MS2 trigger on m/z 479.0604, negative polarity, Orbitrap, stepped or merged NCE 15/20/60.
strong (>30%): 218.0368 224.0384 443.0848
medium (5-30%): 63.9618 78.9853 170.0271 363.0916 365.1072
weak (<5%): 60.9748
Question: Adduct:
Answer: [M+Cl]-
Question: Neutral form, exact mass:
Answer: 444.0911
Question: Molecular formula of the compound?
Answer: C22H21ClN2O4S
Question: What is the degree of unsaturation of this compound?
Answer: 13
Question: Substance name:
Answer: N-(5-chloro-2-phenoxyphenyl)-2-[(methylsulfonyl)anilino]propanamide
Question: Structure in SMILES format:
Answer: CC(C(=O)Nc1cc(Cl)ccc1Oc1ccccc1)N(c1ccccc1)S(C)(=O)=O
